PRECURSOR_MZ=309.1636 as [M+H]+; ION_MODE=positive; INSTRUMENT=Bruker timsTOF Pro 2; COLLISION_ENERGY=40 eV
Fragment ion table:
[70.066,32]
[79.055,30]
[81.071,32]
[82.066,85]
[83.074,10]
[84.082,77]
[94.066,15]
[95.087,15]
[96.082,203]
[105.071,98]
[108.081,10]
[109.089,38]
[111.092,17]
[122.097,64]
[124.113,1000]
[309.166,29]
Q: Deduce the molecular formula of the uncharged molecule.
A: C16H24N2O2S
Q: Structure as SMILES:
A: O=S(=O)(CCc1ccccc1)NC1CCN(C2CC2)CC1
